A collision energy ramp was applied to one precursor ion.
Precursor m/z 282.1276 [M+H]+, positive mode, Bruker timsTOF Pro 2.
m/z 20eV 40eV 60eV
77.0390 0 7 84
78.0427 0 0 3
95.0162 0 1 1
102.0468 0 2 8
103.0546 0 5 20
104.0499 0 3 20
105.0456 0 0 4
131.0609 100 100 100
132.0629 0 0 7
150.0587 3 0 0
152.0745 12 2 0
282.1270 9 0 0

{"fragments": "152.0745 C5H14NO2S+; 131.0609 C8H7N2+; 77.0390 C6H5+", "formula": "C13H19N3O2S", "smiles": "CCN(CCS(C)(=O)=O)Cc1ccc2cn[nH]c2c1"}
